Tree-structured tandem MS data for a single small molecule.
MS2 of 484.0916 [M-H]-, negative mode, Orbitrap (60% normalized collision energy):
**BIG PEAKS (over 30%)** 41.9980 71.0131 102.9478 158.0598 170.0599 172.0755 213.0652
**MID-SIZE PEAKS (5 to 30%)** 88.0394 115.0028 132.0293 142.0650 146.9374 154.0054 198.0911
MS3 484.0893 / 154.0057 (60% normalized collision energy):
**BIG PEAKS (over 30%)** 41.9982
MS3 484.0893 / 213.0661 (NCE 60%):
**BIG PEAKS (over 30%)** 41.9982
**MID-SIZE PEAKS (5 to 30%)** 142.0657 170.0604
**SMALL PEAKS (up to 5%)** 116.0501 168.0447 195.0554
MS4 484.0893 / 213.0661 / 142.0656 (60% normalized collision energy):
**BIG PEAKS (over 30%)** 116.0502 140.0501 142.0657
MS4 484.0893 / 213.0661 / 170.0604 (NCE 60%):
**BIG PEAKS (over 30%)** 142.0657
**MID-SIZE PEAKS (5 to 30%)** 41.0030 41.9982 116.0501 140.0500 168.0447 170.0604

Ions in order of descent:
C23H19ClN3O7-, minus C16H14N2O6 gives C7H5ClNO-
C23H19ClN3O7-, minus C11H10ClNO5 gives C12H9N2O2-, minus C2HNO2 gives C10H8N-
C23H19ClN3O7-, minus C11H10ClNO5 gives C12H9N2O2-, minus CHNO gives C11H8NO-
1. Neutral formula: C23H20ClN3O7
2. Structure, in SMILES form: OC(=O)C(CC(=O)O)NC(=O)C(Cc1cc(=O)[nH]c2ccccc12)NC(=O)c1ccc(Cl)cc1
